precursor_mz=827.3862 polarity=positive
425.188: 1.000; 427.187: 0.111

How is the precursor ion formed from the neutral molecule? [2M+Na]+
Which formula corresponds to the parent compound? C22H30N2O3S
Instrument: Bruker timsTOF Pro 2
Which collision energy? 40 eV
Collision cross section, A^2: 280.1
